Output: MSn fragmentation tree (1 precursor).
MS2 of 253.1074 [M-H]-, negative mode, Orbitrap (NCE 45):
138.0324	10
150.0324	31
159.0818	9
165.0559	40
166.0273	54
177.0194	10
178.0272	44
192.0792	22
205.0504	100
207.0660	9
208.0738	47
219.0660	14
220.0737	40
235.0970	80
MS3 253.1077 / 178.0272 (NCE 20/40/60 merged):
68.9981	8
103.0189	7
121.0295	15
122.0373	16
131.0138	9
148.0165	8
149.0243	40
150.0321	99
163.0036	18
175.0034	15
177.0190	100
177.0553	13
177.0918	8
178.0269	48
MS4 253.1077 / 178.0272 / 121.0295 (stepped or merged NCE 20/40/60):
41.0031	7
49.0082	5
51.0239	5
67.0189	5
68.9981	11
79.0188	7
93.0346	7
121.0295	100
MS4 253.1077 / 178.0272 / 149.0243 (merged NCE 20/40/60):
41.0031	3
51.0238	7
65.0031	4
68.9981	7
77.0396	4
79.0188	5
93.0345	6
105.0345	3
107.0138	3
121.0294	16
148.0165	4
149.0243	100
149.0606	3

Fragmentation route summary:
C13H17O5-, minus C4H11O gives C9H6O4-, minus C2HO2 gives C7H5O2-
C13H17O5-, minus C4H11O gives C9H6O4-, minus CHO gives C8H5O3-
FORMULA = C13H18O5
CLASS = Organooxygen compounds / Carbonyl compounds
SMILES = C(CC)C(=O)c1c(OC)cc(O)c(CCO)c1O
NAME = Phomalone
